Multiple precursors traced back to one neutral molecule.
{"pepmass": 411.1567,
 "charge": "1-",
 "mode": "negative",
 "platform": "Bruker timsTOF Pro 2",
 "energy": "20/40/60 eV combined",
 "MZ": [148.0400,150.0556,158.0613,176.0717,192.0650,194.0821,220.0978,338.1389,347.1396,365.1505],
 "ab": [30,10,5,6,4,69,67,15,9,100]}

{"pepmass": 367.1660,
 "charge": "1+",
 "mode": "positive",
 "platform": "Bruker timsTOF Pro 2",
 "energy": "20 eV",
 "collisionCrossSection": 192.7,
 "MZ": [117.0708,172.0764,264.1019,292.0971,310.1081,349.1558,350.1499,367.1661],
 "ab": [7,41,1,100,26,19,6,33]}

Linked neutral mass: 366.1585 from 411.1567 as [M+HCOO]-; 366.1587 from 367.1660 as [M+H]+
Q: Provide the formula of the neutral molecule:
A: C21H22N2O4
Q: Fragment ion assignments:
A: from the [M+H]+ precursor, 349.1558 C21H21N2O3+; 292.0971 C18H14NO3+; 172.0764 C11H10NO+
Q: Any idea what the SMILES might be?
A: Cc1ccccc1-c1cnc(COc2cccc(C(=O)NCC(C)O)c2)o1
